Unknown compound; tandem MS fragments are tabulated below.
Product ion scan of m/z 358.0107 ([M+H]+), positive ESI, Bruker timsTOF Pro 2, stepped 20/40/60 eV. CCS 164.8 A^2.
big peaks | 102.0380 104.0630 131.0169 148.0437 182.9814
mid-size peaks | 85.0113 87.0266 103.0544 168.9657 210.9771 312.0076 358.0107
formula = C14H16BrNO3S
groups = carboxylic acid, amide, thioether, benzene ring, aryl bromide
smiles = O=C(CCc1cccc(Br)c1)NC1(C(=O)O)CCSC1
